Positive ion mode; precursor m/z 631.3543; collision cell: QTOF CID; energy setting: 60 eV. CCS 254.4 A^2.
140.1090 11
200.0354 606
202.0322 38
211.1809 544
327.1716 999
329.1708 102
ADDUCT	[2M+Na]+
FORMULA	C14H28N2O3S
FRAGMENTS	327.1716 C14H28N2NaO3S+; 211.1809 C12H23N2O+; 200.0354 C6H11NNaO3S+
SMILES	CCS(=O)(=O)CC(C)NC(=O)N1CCC(C(C)C)CC1
